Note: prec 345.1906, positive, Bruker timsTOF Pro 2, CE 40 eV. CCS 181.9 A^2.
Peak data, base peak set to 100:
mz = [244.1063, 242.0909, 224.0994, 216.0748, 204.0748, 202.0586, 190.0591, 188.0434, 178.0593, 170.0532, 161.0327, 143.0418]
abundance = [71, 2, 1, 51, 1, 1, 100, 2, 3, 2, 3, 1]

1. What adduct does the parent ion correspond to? [M+H]+
2. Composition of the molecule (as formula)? C16H23F3N4O
3. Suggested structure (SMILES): O1CCC(NC2CCN(c3nc(C)cc(C(F)(F)F)n3)CC2)CC1
